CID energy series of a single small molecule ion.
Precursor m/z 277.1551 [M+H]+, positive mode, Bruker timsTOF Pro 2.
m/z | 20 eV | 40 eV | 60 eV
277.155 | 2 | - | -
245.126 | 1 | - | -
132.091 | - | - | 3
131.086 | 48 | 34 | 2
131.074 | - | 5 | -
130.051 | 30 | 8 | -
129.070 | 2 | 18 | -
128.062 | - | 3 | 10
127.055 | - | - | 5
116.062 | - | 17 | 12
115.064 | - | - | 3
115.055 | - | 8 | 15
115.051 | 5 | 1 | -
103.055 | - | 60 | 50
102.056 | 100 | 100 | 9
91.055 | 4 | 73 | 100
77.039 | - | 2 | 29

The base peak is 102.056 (C4H8NO2+) when the collision energy is low and 91.055 (C7H7+) when it is high.
formula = C15H20N2O3
smiles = COC(=O)N(C)CC(=O)NCC1(c2ccccc2)CC1
